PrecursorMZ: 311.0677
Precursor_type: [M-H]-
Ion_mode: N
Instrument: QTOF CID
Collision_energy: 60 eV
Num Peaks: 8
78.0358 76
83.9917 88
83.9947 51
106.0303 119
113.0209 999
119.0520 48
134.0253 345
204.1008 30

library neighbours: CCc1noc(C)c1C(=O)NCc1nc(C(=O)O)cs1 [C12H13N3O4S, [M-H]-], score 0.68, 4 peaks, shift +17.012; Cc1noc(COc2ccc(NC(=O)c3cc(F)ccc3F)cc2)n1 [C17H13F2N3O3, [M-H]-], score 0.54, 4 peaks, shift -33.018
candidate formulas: C9H17F5N2S2 (-1.1 ppm), C14H14F2N2O2S (+1.8 ppm), C9H14F6N2OS (+6.0 ppm), C16H15ClF2O2 (+6.8 ppm), C15H13N4O2P (-8.4 ppm); 71 CHNOPSFCl formulas within 10 ppm
formula: C14H14F2N2O2S
smiles: O=C(NCC(CO)Cc1ccc(F)c(F)c1)c1cscn1
